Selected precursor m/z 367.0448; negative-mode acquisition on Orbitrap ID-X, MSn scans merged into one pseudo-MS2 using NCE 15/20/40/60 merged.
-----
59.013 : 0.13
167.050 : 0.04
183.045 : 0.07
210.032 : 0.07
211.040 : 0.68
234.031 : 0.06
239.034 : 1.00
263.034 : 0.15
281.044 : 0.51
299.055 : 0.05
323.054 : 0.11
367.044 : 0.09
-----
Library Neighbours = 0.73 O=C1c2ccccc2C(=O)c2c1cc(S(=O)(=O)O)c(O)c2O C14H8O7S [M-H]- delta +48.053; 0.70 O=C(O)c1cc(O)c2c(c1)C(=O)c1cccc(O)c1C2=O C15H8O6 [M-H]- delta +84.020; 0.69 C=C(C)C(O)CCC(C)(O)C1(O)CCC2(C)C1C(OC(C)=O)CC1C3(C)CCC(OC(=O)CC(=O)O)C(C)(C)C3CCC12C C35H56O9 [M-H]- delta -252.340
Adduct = [M-H]-
Formula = C19H12O8
Precursor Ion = C19H11O8-
Fragments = 281.044 C16H9O5-, 263.034 C16H7O4-, 239.034 C14H7O4-
Diagnostic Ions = 59.013 = acetate or sugar cross-ring ion
Smiles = CC(=O)Oc1cccc2c1C(=O)c1c(OC(C)=O)cc(C(=O)O)cc1C2=O
Name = Diacerein
